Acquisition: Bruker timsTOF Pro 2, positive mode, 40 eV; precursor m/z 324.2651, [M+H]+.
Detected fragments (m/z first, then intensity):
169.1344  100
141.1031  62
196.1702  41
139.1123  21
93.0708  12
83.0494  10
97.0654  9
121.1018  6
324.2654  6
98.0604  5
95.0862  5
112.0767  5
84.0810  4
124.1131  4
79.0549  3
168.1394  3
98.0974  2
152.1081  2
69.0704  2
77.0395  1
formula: C18H33N3O2
smiles: CC1(C)C(NCCCN2CCCC(C(N)=O)C2)C2CCCOC21
